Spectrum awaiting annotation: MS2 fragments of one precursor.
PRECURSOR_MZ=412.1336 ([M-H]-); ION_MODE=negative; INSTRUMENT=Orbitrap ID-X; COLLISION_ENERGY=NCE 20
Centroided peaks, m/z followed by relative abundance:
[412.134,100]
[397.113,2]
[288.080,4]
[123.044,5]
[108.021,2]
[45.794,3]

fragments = 288.080 C14H14N3O2S-
formula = C21H23N3O4S
smiles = COc1ccc(OC2CCN(C(=O)Nc3nc4c(OC)cccc4s3)CC2)cc1
